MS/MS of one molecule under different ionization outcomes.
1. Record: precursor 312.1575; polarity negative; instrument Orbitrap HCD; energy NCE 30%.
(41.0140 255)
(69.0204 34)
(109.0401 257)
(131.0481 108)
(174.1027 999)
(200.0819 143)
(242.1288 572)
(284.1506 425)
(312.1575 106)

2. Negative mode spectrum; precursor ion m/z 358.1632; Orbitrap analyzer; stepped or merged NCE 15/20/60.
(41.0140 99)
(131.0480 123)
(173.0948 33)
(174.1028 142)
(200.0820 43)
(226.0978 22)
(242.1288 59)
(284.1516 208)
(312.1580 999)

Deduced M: 313.1648 from 312.1575 as [M-H]-, 313.1650 from 358.1632 as [M+HCOO]-.
{"formula": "C15H19N7O", "fragments": "from the [M+HCOO]- precursor, 312.1580 C15H18N7O-; 242.1288 C14H16N3O-; 200.0820 C11H10N3O-; 174.1028 C10H12N3-", "smiles": "CC(C)c1nc2ccc(NC(=O)CCCn3cnnn3)cc2[nH]1"}
